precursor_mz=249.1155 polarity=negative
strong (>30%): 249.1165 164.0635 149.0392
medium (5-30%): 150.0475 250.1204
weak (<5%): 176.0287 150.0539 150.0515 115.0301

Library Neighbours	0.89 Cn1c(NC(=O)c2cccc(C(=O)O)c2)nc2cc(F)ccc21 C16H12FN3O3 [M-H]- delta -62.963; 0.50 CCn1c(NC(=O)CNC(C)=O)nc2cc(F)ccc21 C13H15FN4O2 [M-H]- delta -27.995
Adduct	[M-H]-
Formula	C12H15FN4O
Fragments	164.0635 C8H7FN3-, 150.0475 C7H5FN3-
Smiles	CCC(N)C(=O)Nc1nc2cc(F)ccc2n1C
Instrument	Bruker timsTOF Pro 2
Collision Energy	20/40/60 eV combined
Ccs	156.7
